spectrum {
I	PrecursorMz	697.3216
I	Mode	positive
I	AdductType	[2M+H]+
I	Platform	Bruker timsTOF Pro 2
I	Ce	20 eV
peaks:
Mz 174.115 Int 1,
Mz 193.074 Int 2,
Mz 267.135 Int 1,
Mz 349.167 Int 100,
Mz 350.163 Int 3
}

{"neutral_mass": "348.1586", "precursor_ion": "C40H41N8O4+", "fragments": "349.167 C20H21N4O2+", "formula": "C20H20N4O2", "rdbe": "13", "groups": "amide, aniline nitrogen, benzene ring, pyridine", "smiles": "CCc1noc2ncc(C(=O)N3CCN(C4CC4)c4ccccc43)cc12"}
